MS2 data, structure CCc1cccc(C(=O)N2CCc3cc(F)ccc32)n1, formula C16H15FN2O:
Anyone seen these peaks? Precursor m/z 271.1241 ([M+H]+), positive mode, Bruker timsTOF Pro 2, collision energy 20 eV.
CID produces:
intense, 30-100%: 271.125 [C16H16FN2O+], 106.066, 134.061 [C8H8NO+]. moderate, 5-30%: 79.055. faint, 0-5%: 124.076, 152.072.
CCS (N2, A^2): 161.9
